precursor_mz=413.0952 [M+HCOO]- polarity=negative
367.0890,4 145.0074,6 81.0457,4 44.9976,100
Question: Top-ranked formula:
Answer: C15H20N4O3S2
Question: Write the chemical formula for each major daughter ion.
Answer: 367.0890 C15H19N4O3S2-; 145.0074 C4H5N2O2S-; 81.0457 C4H5N2-
Question: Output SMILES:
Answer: Cn1ccnc1S(=O)(=O)C1CCN(C(=O)NCc2cccs2)CC1
Question: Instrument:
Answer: Orbitrap ID-X, MSn scans merged into one pseudo-MS2
Question: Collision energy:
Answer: merged NCE 15/20/40/60
